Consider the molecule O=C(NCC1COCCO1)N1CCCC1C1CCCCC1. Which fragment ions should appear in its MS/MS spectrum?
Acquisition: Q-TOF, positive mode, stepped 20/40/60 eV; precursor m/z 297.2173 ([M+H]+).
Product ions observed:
m=67.055 i=0.034
m=77.039 i=0.023
m=79.055 i=0.066
m=81.070 i=0.284
m=93.070 i=0.032
m=95.086 i=0.110
m=98.061 i=0.040
m=100.076 i=0.171
m=135.117 i=0.037
m=136.114 i=0.023
m=152.144 i=0.049
m=180.139 i=1.000
m=297.218 i=0.431
CCS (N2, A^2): 173.5
